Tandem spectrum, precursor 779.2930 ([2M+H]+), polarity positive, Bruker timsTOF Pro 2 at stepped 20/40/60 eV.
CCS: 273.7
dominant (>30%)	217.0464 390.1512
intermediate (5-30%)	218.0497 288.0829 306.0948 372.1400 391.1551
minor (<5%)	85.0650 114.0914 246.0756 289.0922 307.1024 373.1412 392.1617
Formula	C21H21F2NO4
Fragments	390.1512 C21H22F2NO4+, 372.1400 C21H20F2NO3+, 288.0829 C16H12F2NO2+, 114.0914 C6H12NO+
Groups	carboxylic acid, amide, benzene ring, aryl fluoride
Smiles	O=C(O)CCN(C(=O)c1ccc(-c2ccc(F)cc2)cc1F)C1CCOCC1
